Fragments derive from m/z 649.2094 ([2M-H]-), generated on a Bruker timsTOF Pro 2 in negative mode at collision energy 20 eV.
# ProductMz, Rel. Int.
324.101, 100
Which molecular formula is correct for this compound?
C16H20ClNO4
